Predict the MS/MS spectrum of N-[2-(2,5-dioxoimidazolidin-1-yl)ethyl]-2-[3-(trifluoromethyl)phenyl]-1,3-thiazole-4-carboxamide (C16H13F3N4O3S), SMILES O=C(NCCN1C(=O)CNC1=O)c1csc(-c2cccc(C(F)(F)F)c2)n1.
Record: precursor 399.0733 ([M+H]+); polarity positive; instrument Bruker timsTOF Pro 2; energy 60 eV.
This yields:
strong (>30%): 228.0092 256.0044 [C11H5F3NOS+]
medium (5-30%): 184.0372 99.0554 [C4H7N2O+] 208.0032 200.9982 196.0371 127.0502 [C5H7N2O2+]
CCS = 191.8
